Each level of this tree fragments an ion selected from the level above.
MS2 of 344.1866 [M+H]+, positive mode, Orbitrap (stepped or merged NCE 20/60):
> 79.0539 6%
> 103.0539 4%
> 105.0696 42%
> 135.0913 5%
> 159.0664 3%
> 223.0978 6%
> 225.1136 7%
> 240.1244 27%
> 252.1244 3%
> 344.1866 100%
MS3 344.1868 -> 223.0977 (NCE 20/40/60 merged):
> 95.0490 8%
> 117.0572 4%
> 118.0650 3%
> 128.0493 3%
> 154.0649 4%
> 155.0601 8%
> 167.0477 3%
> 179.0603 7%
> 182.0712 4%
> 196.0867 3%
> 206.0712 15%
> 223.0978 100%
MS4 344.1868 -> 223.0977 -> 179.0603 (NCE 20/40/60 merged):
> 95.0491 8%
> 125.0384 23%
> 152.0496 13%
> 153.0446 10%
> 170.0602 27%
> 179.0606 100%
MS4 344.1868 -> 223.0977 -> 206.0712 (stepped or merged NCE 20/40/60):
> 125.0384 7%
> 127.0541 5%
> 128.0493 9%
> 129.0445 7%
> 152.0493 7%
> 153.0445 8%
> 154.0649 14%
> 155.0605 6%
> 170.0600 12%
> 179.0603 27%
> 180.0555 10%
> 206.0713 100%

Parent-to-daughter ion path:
C21H22N5+ -(C8H11N)-> C13H11N4+ -(CH4N2)-> C12H7N2+
C21H22N5+ -(C8H11N)-> C13H11N4+ -(H3N)-> C13H8N3+
1. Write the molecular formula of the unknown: C21H21N5
2. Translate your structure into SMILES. Cc1nnc(NCCc2ccccc2)c2nn(-c3ccccc3)c(C)c12
